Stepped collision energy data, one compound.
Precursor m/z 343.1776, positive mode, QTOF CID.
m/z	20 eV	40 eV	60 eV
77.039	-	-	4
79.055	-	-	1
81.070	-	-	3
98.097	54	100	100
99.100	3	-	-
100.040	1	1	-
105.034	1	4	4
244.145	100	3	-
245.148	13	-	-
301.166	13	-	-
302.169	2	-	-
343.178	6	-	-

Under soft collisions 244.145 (C14H18N3O+) leads; under hard collisions 98.097 (C6H12N+) leads.
Precursor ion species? [M+H]+. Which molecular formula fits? C18H22N4O3. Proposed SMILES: CC(=O)NCC(=O)N1CCCCCC1c1noc(-c2ccccc2)n1.
